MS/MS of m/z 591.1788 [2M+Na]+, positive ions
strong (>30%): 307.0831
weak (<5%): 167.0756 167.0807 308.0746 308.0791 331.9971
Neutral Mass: 284.0943
Formula: C11H16N4O3S
Precursor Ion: C22H32N8NaO6S2+
Fragments: 307.0831 C11H16N4NaO3S+
Smiles: CNC(=O)C1CN(C(=O)Nc2nc(C)cs2)CCO1
Name: N2-methyl-N4-(4-methyl-1,3-thiazol-2-yl)morpholine-2,4-dicarboxamide
Instrument: Bruker timsTOF Pro 2
Collision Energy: 20 eV
Ccs: 232.2
